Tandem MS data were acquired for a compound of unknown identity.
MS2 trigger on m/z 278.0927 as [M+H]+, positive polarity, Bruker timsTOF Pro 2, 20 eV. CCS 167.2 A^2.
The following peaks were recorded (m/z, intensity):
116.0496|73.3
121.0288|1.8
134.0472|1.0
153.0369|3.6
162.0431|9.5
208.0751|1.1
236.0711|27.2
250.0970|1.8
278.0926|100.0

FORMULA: C16H11N3O2
SMILES: c1nnc(-c2ccc(OCc3ccccc3C#N)cc2)o1
